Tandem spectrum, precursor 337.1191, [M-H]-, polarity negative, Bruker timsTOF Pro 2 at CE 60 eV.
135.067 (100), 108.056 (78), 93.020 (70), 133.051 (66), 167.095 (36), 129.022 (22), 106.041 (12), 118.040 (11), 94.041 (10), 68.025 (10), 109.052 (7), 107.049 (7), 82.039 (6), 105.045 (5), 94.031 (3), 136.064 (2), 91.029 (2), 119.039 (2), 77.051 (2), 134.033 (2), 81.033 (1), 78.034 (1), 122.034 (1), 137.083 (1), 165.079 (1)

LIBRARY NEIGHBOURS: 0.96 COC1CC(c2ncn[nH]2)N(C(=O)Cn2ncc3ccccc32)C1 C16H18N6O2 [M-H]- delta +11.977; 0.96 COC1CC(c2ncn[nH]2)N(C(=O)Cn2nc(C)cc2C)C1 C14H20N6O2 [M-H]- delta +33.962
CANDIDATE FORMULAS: C15H22F3O3P (+1.5 ppm), C11H20ClFN6O3 (-1.7 ppm), C14H19ClN6O2 (+1.7 ppm), C13H24Cl2N4O2 (-3.7 ppm), C11H20ClF5N4 (-9.7 ppm); 72 CHNOPSFCl formulas within 10 ppm
FORMULA: C14H19ClN6O2
FRAGMENTS: 167.095 C7H11N4O-, 135.067 C6H7N4-, 133.051 C6H5N4-, 108.056 C5H6N3-, 93.020 C3HN4-
GROUPS: amide, methoxy, pyrrolidine, pyrazole, aryl chloride
SMILES: COC1CC(c2ncn[nH]2)N(C(=O)Cn2nc(C)c(Cl)c2C)C1
